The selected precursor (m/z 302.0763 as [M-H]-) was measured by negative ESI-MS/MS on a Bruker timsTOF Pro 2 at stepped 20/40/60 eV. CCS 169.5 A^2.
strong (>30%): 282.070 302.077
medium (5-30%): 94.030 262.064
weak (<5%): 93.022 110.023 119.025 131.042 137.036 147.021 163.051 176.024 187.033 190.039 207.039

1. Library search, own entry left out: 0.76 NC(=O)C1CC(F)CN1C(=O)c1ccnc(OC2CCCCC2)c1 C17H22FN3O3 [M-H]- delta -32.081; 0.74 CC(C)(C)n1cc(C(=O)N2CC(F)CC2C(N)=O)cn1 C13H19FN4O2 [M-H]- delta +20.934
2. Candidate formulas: C12H12F3N3O3 (+1.7 ppm), C10H23ClNO3PS (+3.6 ppm), C10H17N5O2S2 (+4.0 ppm); 48 CHNOPSFCl formulas within 10 ppm
3. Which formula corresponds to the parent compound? C12H12F3N3O3
4. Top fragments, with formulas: 282.070 C12H10F2N3O3-, 262.064 C12H9FN3O3-, 94.030 C5H4NO-
5. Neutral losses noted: FH (hydrogen fluoride) to 282.070
6. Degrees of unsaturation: 7
7. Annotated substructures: amide, lactam, pyridine, trifluoromethyl
8. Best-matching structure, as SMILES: O=C(NC1CCN(CC(F)(F)F)C1=O)c1cncc(O)c1
